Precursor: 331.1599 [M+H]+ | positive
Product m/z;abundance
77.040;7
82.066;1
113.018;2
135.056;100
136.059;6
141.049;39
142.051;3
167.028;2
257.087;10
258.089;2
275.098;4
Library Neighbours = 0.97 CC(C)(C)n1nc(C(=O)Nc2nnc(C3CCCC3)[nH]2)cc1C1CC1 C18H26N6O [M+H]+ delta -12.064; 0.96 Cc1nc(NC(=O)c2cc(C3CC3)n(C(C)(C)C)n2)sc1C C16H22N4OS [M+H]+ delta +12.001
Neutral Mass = 330.1514
Formula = C17H22N4OS
Fragments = 257.087 C13H13N4S+; 141.049 C6H9N2S+; 135.056 C7H7N2O+
Smiles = CC(C)(C)n1nc(C2CC2)cc1C(=O)Nc1nc(C2CC2)cs1
Instrument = Bruker timsTOF Pro 2
Collision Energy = 40 eV
Ccs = 188.3
